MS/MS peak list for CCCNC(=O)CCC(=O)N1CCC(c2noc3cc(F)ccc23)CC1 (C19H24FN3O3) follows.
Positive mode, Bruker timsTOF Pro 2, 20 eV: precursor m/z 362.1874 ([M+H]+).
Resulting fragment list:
# DOMINANT [over 30%]
303.115
# INTERMEDIATE [5 to 30%]
142.087, 221.109
# MINOR [up to 5%]
362.188
CCS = 190.2
